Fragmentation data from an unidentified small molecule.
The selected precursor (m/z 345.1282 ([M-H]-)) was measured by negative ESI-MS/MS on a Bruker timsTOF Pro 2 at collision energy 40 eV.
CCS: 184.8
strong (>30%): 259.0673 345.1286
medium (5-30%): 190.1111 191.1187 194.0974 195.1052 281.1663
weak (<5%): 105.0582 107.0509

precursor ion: C18H21N2O3S-
formula: C18H22N2O3S
rdbe: 9
groups: tertiary amine; aniline nitrogen; sulfonamide; benzene ring; morpholine
smiles: c1(NS(=O)(=O)c2cccc(C)c2)cccc(CN2CCOCC2)c1
